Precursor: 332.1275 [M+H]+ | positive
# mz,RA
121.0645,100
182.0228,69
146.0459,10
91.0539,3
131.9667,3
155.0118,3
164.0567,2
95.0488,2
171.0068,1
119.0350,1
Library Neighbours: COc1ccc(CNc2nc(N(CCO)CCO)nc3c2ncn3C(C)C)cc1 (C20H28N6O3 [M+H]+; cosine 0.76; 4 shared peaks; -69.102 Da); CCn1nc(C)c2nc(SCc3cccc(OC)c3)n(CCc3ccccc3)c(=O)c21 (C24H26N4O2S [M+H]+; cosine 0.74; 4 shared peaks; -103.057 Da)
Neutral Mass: 331.1200
Formula: C16H18ClN5O
Fragments: 182.0228 C6H5ClN5+; 146.0459 C6H4N5+; 121.0645 C8H9O+
Smiles: COc1ccc(CNc2nc(Cl)nc3c2ncn3C(C)C)cc1
Instrument: Orbitrap ID-X
Collision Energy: NCE 60
